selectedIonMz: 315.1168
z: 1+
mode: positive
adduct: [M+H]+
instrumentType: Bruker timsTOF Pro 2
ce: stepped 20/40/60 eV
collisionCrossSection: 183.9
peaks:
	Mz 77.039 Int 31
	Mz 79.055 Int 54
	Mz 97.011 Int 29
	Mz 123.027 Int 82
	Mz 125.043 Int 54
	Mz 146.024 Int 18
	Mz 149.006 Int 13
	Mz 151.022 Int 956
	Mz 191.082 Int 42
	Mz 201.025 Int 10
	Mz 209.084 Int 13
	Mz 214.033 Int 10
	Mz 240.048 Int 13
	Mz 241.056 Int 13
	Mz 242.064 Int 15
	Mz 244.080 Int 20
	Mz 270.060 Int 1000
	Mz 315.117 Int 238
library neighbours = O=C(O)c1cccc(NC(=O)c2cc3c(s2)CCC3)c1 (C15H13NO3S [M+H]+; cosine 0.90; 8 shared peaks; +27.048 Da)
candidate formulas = C14H19FN2O3S (-1.6 ppm), C17H18N2O2S (+2.0 ppm), C9H22N4O4S2 (+4.1 ppm), C11H20F2N2O4S (-5.3 ppm); 53 CHNOPSFCl formulas within 10 ppm
formula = C17H18N2O2S
fragments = 270.060 C15H12NO2S+, 151.022 C8H7OS+, 125.043 C7H9S+, 123.027 C7H7S+, 79.055 C6H7+
diagnostic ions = 77.039 = phenyl
groups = amide; benzene ring; thiophene
smiles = CCNC(=O)c1cccc(NC(=O)c2cc3c(s2)CCC3)c1
